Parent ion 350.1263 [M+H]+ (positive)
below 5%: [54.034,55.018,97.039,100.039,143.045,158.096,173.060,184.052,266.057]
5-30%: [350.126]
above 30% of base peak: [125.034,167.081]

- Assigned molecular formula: C17H20ClN3O3
- Which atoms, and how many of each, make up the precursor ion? C17H21ClN3O3+
- Write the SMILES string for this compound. CC1CN(C(=O)CCc2nc(C(C)C)no2)c2cccc(Cl)c2O1
- Which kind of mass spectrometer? Orbitrap ID-X
- CE: NCE 20%
